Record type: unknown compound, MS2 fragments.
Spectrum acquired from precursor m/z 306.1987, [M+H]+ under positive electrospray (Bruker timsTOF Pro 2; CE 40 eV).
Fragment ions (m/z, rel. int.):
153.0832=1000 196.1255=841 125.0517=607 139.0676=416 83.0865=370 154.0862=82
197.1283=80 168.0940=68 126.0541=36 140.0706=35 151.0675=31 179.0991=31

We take [M+H]+, so the intact neutral weighs 306.1987 - 1.0073 = 305.1914 Da.
Of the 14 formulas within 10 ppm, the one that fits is C17H24FN3O (+3.5 ppm, RDBE 7).
Top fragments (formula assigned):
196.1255 C10H15FN3+, loss of C7H10O
179.0991 C10H12FN2+, loss of C7H13NO
168.0940 C8H11FN3+, loss of C9H14O
153.0832 C8H10FN2+, loss of C9H15NO
151.0675 C8H8FN2+, loss of C9H17NO
139.0676 C7H8FN2+, loss of C10H17NO
125.0517 C6H6FN2+, loss of C11H19NO
83.0865 C6H11+, loss of C11H14FN3O
For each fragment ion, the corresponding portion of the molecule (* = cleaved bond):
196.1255 *N1CCCN(c2cccc(F)n2)CC1
179.0991 *CCCN(CC*)c1cccc(F)n1
83.0865 *CC1CCCC1
This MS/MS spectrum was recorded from O=C(CC1CCCC1)N1CCCN(c2cccc(F)n2)CC1, which has the formula C17H24FN3O.
